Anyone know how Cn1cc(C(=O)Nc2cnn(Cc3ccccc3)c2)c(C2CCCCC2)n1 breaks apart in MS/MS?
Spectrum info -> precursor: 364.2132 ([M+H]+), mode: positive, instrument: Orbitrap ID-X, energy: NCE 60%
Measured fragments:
Big peaks (30-100%): m/z 91.0539
Mid-size peaks (5-30%): m/z 173.1074
Small peaks (0-5%): m/z 123.0550,109.0394,95.0601,83.0600,65.0383,55.0540
